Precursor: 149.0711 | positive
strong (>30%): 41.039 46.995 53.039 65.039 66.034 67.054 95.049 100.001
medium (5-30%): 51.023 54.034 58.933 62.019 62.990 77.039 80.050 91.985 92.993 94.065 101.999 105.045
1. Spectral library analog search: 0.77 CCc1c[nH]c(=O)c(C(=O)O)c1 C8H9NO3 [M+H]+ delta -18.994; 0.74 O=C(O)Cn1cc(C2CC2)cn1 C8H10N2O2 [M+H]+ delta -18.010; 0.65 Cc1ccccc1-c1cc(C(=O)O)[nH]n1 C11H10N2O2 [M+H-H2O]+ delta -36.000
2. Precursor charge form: [M+H-H2O]+
3. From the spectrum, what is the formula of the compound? C8H10N2O2
4. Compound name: 4,5,6,7-Tetrahydro-1H-indazole-3-carboxylic acid
5. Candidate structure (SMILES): O=C(O)c1n[nH]c2c1CCCC2
6. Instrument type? Orbitrap ID-X
7. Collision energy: NCE 60
